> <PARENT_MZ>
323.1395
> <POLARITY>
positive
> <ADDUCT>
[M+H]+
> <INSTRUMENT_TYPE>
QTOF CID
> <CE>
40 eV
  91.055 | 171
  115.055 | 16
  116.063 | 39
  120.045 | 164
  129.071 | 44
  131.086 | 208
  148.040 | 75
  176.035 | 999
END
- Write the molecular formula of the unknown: C19H18N2O3
- Functional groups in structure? amide, benzene ring
- Structure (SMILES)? CC1Cc2ccccc2CN1C(=O)c1cccc2c1oc(=O)n2C
